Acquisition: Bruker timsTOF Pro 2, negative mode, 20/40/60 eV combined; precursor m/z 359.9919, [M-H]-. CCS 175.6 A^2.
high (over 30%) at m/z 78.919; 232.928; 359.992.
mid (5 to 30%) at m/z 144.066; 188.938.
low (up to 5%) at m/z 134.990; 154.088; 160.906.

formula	C13H16BrNO4S
smiles	O=C(O)CC1CN(C(=O)CCc2cc(Br)cs2)CCO1
